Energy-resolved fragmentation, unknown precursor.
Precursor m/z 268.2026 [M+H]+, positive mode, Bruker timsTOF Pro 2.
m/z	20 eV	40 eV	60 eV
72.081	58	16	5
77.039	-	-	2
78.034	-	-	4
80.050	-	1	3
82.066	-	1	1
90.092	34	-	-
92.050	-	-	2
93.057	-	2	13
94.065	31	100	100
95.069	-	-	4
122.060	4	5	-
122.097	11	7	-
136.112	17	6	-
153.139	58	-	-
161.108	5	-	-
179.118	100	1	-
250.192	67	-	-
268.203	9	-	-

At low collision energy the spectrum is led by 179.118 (C10H15N2O+); at high energy, 94.065 (C6H8N+) takes over.
fragments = 250.192 C14H24N3O+; 179.118 C10H15N2O+; 153.139 C9H17N2+; 136.112 C9H14N+; 122.097 C8H12N+; 94.065 C6H8N+; 93.057 C6H7N+; 90.092 C4H12NO+
formula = C14H25N3O2
smiles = CC(CCc1cccn1C)NC(=O)NCC(C)(C)O
name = 3-(2-hydroxy-2-methylpropyl)-1-[4-(1-methyl-1H-pyrrol-2-yl)butan-2-yl]urea
